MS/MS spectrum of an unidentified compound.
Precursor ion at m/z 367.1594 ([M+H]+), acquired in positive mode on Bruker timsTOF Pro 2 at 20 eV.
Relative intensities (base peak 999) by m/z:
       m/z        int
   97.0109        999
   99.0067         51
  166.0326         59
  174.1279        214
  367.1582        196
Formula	C20H22N4OS
Smiles	CC(C)c1cccc2c1CCN(C(=O)c1cn(Cc3cccs3)nn1)C2
